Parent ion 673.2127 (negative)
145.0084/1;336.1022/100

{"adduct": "[2M-H]-", "formula": "C15H19N3O4S", "precursor_ion": "C30H37N6O8S2-", "fragments": "336.1022 C15H18N3O4S-", "rdbe": "8", "smiles": "CCC(Cc1ccc(NS(=O)(=O)c2ccn(C)n2)cc1)C(=O)O", "instrument": "Bruker timsTOF Pro 2", "collision_energy": "40 eV", "ccs": "240.9"}
